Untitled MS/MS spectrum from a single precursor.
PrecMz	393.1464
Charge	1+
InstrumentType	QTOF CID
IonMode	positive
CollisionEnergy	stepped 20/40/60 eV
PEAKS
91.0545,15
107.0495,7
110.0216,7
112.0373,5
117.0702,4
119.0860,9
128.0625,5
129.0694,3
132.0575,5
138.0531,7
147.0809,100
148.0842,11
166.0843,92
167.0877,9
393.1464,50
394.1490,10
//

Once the [M+H]+ adduct is accounted for, M = 393.1464 - 1.0073 = 392.1391 Da.
Accurate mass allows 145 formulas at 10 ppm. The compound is C17H23F3N2O3S (+2.5 ppm, 6 rings plus double bonds).
Which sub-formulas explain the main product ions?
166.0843 C7H11F3N+, loss of C10H13NO3S
147.0809 C10H11O+, loss of C7H13F3N2O2S
138.0531 C5H7F3N+, loss of C12H17NO3S
128.0625 C10H8+, loss of C7H16F3N2O3S
119.0860 C9H11+, loss of C8H13F3N2O3S
112.0373 C3H5F3N+, loss of C14H19NO3S
110.0216 C3H3F3N+, loss of C14H21NO3S
107.0495 C7H7O+, loss of C10H17F3N2O2S; hydroxybenzyl
91.0545 C7H7+, loss of C10H17F3N2O3S; benzyl/tropylium
Substructures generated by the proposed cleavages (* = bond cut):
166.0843 *C1CCN(CC(F)(F)F)CC1
147.0809 *CCc1ccc2c(c1)CCO2
So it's O=S(=O)(CCc1ccc2c(c1)CCO2)NC1CCN(CC(F)(F)F)CC1, which fits C17H23F3N2O3S.
